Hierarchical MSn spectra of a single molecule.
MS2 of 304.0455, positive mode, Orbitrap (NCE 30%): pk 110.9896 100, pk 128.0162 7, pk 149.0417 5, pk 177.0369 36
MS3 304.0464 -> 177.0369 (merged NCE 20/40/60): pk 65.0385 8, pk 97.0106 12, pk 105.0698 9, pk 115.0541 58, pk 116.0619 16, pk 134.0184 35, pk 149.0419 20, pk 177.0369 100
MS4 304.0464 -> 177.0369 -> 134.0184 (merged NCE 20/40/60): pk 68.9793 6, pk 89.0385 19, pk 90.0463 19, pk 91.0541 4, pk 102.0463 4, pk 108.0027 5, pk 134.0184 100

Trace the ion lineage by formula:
C15H14NO2S2+ -(C5H5NOS)-> C10H9OS+ -(C2H3O)-> C8H6S+
- Precursor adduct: [M+H]+
- What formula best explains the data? C15H13NO2S2
- Structure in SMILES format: O=C(NCCc1ccc(-c2ccoc2)s1)c1ccsc1
